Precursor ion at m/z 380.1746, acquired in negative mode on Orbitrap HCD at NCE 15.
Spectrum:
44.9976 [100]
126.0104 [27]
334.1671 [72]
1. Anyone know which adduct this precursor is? [M+HCOO]-
2. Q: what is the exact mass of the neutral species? 335.1764
3. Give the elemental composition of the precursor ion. C19H27ClN3O3-
4. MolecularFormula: C18H26ClN3O
5. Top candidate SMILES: O=C(NCC1CCN(C2CCCC2)CC1)Nc1ccccc1Cl
